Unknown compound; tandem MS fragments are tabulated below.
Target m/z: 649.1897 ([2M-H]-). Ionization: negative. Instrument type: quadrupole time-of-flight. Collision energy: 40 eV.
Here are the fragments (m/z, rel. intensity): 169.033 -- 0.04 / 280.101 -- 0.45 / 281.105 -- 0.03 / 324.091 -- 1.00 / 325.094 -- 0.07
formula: C15H19NO5S
smiles: c1cc(C(=O)N2CCCC(C(=O)O)C2)ccc1S(=O)(=O)CC
